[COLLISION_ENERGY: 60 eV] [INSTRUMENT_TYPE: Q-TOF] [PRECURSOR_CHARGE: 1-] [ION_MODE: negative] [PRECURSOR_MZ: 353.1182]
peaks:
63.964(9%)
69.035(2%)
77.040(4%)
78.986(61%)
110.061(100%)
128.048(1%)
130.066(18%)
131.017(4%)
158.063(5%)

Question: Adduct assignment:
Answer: [M+HCOO]-
Question: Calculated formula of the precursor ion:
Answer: C16H21N2O5S-
Question: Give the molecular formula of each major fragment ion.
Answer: 158.063 C10H8NO-, 130.066 C9H8N-, 110.061 C6H8NO-, 78.986 CH3O2S-, 63.964 O2S-
Question: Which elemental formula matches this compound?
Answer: C15H20N2O3S
Question: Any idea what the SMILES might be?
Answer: CC1CS(=O)(=O)CC1NC(=O)NC1CC1c1ccccc1
